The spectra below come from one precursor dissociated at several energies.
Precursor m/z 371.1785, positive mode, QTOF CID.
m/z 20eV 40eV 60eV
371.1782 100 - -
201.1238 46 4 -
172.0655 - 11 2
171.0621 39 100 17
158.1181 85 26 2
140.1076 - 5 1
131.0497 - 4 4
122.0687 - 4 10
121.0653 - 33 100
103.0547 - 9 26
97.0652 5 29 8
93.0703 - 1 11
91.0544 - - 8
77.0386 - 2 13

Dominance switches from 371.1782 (C18H25F2N2O4+) to 121.0653 (C8H9O+) across the collision energy range.
1. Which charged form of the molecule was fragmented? [M+H]+
2. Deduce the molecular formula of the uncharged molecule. C18H24F2N2O4
3. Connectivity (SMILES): CC(NC(=O)N1CCOC2(CCOCC2)C1)c1ccc(OC(F)F)cc1
